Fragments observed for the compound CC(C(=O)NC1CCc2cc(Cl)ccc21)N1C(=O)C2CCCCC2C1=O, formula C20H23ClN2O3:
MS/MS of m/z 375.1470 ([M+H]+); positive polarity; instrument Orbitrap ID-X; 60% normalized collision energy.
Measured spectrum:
strong (>30%): 116.0618 [C9H8+] 151.0306 [C9H8Cl+] 180.1018 [C10H14NO2+]
medium (5-30%): 70.0285 [C3H4NO+] 109.1009 115.0540 [C9H7+]
weak (<5%): 81.0696 [C6H9+] 133.0646 [C9H9O+]
